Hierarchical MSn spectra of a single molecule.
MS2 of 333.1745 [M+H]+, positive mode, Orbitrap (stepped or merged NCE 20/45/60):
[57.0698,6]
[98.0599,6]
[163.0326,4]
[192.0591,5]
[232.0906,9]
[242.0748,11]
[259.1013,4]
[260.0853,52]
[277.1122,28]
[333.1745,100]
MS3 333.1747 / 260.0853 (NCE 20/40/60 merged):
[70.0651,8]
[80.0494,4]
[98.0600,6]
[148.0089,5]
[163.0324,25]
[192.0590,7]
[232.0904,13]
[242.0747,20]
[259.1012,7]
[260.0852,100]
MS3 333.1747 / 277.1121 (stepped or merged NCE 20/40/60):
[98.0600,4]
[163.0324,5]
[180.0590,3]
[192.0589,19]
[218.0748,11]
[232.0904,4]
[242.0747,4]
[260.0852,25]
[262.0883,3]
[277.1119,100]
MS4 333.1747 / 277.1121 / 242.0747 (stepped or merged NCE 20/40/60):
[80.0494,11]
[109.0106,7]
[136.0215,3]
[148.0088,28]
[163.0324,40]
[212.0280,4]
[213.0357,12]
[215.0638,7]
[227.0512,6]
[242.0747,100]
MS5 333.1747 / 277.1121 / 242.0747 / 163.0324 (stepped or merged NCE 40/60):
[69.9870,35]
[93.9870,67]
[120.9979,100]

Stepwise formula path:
C17H25N4OS+, minus C4H11N gives C13H14N3OS+
C17H25N4OS+, minus C4H8 gives C13H17N4OS+, minus H5NO gives C13H12N3S+, minus C5H5N gives C8H7N2S+
FORMULA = C17H24N4OS
SMILES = CCc1cc2c(N3CCC(C(=O)NC(C)(C)C)C3)ncnc2s1
NAME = N-tert-butyl-1-{6-ethylthieno[2,3-d]pyrimidin-4-yl}pyrrolidine-3-carboxamide
